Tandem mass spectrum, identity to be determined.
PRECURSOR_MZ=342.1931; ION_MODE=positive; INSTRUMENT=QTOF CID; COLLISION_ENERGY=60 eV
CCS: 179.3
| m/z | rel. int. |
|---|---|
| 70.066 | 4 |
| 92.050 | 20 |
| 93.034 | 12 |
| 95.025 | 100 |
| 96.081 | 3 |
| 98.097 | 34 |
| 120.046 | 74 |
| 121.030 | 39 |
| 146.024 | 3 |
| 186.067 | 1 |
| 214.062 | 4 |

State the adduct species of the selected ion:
[M+H]+
Neutral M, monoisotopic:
341.1852
The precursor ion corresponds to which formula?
C18H24N5O2+
Major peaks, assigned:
120.046 C7H6NO+, 98.097 C6H12N+, 95.025 C4H3N2O+, 93.034 C6H5O+, 92.050 C6H6N+
State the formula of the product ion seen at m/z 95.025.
C4H3N2O+
Name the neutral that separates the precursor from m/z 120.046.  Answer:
C11H18N4O
Which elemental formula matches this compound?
C18H23N5O2
RDB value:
10
What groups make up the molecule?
amide; tertiary amine; benzene ring; piperidine; pyrazole
What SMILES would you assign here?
N(C)(C(=O)c1ccc(NC(=O)c2cc[nH]n2)cc1)C1CCCN(C)C1
